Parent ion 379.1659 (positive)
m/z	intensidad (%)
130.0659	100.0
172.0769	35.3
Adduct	[M+H]+
Neutral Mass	378.1580
Candidate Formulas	C22H22N2O4 (+1.8 ppm), C18H28ClFO5 (-6.1 ppm), C12H23ClF4N6O (+7.5 ppm); 102 CHNOPSFCl formulas within 10 ppm
Formula	C22H22N2O4
Fragments	172.0769 C11H10NO+; 130.0659 C9H8N+
Groups	carboxylic acid; amide; benzene ring
Smiles	c1ccc2c(c1)C=CN(C(C)=O)C2CC(=O)NC(Cc1ccccc1)C(=O)O
Instrument	Bruker timsTOF Pro 2
Collision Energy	stepped 20/40/60 eV
Ccs	187.8
